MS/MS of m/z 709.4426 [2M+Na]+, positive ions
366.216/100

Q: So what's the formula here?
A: C20H29N3O2
Q: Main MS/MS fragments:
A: 366.216 C20H29N3NaO2+
Q: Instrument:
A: Bruker timsTOF Pro 2
Q: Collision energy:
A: 40 eV
Q: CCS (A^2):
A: 268.0
